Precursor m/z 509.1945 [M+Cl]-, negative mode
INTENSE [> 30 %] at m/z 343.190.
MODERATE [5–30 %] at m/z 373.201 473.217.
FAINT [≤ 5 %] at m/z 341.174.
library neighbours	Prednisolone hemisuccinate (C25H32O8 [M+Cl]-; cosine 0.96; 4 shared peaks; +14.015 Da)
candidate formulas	C21H41Cl2FN2O2S (+0.2 ppm), C26H34O8 (-0.6 ppm), C17H31ClF4N8O (+1.2 ppm), C21H35ClN4O6 (+1.2 ppm), C20H44ClN2O2PS2 (-4.1 ppm); 97 CHNOPSFCl formulas within 5 ppm
formula	C26H34O8
precursor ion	C26H34ClO8-
fragments	473.217 C26H33O8-; 373.201 C22H29O5-
class	Steroids and steroid derivatives / Pregnane steroids
name	Methylprednisolone hemisuccinate
smiles	C1(O)CC2(C)C(CCC2(O)C(=O)COC(=O)CCC(=O)O)C2CC(C)C3=CC(=O)C=CC3(C)C12
instrument	Orbitrap ID-X
collision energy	NCE 20
